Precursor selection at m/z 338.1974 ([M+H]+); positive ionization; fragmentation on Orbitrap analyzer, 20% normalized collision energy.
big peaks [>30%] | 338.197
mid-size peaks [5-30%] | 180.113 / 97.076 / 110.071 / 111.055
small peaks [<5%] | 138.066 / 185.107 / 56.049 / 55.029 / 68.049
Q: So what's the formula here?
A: C19H23N5O
Q: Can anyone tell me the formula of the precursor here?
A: C19H24N5O+
Q: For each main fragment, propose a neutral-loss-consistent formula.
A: 180.113 C9H14N3O+, 111.055 C5H7N2O+, 110.071 C5H8N3+, 97.076 C5H9N2+
Q: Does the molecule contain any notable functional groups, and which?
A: tertiary amine; benzene ring; imidazole
Q: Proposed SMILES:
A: CC(C)c1noc(CN2CC(n3c(C4CC4)nc4ccccc43)C2)n1
